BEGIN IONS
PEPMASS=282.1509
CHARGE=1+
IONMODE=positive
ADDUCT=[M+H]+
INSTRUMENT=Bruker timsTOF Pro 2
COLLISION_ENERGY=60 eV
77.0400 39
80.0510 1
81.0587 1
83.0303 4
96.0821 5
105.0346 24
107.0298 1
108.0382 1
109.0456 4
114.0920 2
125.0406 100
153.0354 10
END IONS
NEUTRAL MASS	281.1427
FORMULA	C15H20FNO3
DIAGNOSTIC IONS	109.0456 = fluorobenzyl
SMILES	COCC1CCCN(Cc2ccc(C(=O)O)c(F)c2)C1
